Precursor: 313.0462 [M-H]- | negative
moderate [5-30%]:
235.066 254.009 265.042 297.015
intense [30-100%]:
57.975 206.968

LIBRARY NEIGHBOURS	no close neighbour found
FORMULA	C16H14N2OS2
FRAGMENTS	297.015 C15H9N2OS2-, 265.042 C15H9N2OS-, 206.968 C8H3N2OS2-
RDBE	11
SMILES	CSc1nc2ccc(NC(=O)c3ccccc3C)cc2s1
INSTRUMENT	Orbitrap ID-X
COLLISION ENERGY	NCE 60%
